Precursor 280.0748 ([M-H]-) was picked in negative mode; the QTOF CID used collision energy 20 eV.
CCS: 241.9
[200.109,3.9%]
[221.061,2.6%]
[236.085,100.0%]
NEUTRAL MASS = 281.0819
FORMULA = C14H16ClNO3
FRAGMENTS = 236.085 C13H15ClNO-; 200.109 C13H14NO-
NEUTRAL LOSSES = CO2 (carbon dioxide) to 236.085
GROUPS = carboxylic acid; amide; benzene ring; aryl chloride
NAME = 1-{[(1R)-1-(3-chlorophenyl)ethyl]carbamoyl}cyclobutane-1-carboxylic acid
SMILES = CC(NC(=O)C1(C(=O)O)CCC1)c1cccc(Cl)c1
